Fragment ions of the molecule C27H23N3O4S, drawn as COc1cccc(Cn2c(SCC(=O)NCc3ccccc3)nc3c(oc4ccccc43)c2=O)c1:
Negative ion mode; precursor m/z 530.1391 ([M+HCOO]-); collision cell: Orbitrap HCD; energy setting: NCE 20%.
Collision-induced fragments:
Tall [> 30 %]: 44.9977, 321.0876, 351.0804. Medium [5–30 %]: 230.0152, 484.1316.
